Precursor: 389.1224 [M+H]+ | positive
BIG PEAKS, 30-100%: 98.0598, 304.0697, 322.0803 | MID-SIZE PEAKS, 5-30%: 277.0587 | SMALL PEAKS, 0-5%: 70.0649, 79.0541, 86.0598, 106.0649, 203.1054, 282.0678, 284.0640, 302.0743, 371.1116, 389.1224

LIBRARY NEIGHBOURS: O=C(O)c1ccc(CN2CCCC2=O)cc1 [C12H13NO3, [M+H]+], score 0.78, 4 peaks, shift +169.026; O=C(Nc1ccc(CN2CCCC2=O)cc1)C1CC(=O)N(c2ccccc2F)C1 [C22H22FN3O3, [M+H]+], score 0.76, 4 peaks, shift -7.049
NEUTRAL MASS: 388.1147
CANDIDATE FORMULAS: C19H15F3N4O2 (+1.1 ppm), C11H22F2N6O3S2 (-3.0 ppm), C12H26FN4O3PS2 (-4.3 ppm); 82 CHNOPSFCl formulas within 5 ppm
FORMULA: C19H15F3N4O2
SMILES: N#Cc1cc(C(=O)Nc2cccc(CN3CCCC3=O)c2)cnc1C(F)(F)F
INSTRUMENT: Orbitrap ID-X
COLLISION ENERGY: NCE 30
